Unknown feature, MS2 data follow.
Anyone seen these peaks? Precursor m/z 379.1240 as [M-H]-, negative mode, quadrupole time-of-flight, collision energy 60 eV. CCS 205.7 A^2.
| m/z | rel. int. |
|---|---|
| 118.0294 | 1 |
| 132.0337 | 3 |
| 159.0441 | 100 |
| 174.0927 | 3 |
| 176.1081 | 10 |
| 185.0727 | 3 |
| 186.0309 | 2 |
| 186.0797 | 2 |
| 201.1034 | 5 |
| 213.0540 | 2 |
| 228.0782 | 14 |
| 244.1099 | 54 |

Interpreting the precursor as [M-H]- gives M = 379.1240 + 1.0073, i.e. 380.1313 Da.
134 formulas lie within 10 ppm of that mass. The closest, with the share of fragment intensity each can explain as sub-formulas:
C13H20N10S2 -0.3 ppm, 100%
C14H26Cl2N6S -1.0 ppm, 100%
C20H20N4O2S +1.5 ppm, 100%
C12H16N10O5 +2.0 ppm, 100%
Product-ion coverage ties C20H20N4O2S with C13H20N10S2; formula assigned as C20H20N4O2S (+1.5 ppm, RDBE 13).
Identify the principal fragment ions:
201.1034 C12H13N2O-, loss of C8H6N2OS
176.1081 C11H14NO-, loss of C9H5N3OS
174.0927 C11H12NO-, loss of C9H7N3OS
Spectrum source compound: s1nc(-c2ccccc2)nc1NC(=O)c1cccc(NC(=O)C(C)(C)C)c1, C20H20N4O2S.
